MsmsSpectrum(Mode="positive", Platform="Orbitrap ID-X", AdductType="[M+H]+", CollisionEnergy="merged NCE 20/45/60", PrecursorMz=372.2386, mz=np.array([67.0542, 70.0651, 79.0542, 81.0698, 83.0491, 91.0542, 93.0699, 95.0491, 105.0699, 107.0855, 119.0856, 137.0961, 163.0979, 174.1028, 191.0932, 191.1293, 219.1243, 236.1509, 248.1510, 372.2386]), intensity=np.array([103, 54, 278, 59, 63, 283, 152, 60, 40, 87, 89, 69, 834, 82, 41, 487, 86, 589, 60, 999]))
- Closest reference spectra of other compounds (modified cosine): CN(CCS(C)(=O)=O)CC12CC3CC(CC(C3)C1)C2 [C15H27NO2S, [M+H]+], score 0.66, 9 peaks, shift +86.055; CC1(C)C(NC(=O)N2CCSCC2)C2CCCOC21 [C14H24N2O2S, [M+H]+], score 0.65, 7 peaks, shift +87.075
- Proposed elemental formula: C20H29N5O2
- Structure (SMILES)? Cc1nc(C(=O)N2CC=CCC23CCOCC3)nc(N2CCC(N)C2)c1C
